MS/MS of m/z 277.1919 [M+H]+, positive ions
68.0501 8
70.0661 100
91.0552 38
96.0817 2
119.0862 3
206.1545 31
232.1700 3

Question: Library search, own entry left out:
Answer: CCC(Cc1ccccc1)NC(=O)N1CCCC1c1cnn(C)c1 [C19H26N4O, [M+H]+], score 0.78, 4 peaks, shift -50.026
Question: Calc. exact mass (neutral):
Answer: 276.1838
Question: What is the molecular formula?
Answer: C16H24N2O2
Question: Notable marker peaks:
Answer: 91.0552 = benzyl/tropylium; 70.0661 = pyrrolinium (proline/pyrrolidine immonium)
Question: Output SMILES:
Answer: CC(N)C(=O)N1CCC(OCCCc2ccccc2)C1
Question: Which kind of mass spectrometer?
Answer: Bruker timsTOF Pro 2
Question: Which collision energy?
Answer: 40 eV
Question: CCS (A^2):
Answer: 161.8
